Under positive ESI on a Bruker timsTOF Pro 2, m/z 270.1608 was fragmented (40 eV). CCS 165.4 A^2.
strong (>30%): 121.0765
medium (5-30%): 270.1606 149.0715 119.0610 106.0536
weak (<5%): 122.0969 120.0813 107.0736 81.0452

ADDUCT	[M+H]+
NEUTRAL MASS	269.1528
CANDIDATE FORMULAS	C16H19N3O (+2.6 ppm), C14H24NO2P (-3.5 ppm), C8H23N5O3S (+5.1 ppm), C10H21F2N3O3 (-5.8 ppm); 12 CHNOPSFCl formulas within 10 ppm
FORMULA	C16H19N3O
FRAGMENTS	121.0765 C7H9N2+, 119.0610 C7H7N2+, 106.0536 C6H6N2+
GROUPS	amide, benzene ring, imidazole
SMILES	Cc1cccc(N(C)C(=O)C2CCn3ccnc3C2)c1
